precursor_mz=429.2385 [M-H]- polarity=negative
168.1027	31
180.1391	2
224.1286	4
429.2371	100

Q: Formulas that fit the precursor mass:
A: C24H37ClF2O2 (+1.8 ppm), C23H37F2O3P (+2.2 ppm), C24H34N2O5 (-2.3 ppm), C21H35FN2O6 (-5.0 ppm); 43 CHNOPSFCl formulas within 5 ppm
Q: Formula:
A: C24H34N2O5
Q: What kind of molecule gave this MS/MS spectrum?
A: Carboxylic acids and derivatives / Amino acids, peptides, and analogues
Q: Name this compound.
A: trandolapril
Q: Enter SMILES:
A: CCOC(=O)C(CCc1ccccc1)NC(C)C(=O)N1C(C(=O)O)CC2CCCCC21
Q: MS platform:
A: Orbitrap ID-X
Q: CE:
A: NCE 20
